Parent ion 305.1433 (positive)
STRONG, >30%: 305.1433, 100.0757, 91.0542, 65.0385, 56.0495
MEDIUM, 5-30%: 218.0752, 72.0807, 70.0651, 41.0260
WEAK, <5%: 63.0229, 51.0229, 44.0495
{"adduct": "[M+H]+", "candidate_formulas": "C16H26Cl2O (-0.2 ppm), C15H20N4OS (+0.8 ppm), C13H22FN2O3P (+2.7 ppm), C10H15F3N8 (-3.8 ppm), C13H25N2O2PS (-4.6 ppm); 15 CHNOPSFCl formulas within 5 ppm", "formula": "C15H20N4OS", "fragments": "218.0752 C11H12N3S+, 100.0757 C5H10NO+, 91.0542 C7H7+, 65.0385 C5H5+, 56.0495 C3H6N+", "diagnostic_ions": "100.0757 = methylene-morpholinium, 91.0542 = benzyl/tropylium", "smiles": "Cn1c(CN2CCOCC2)nnc1SCc1ccccc1", "instrument": "Orbitrap ID-X, MSn scans merged into one pseudo-MS2", "collision_energy": "stepped or merged NCE 20/30/40/60"}
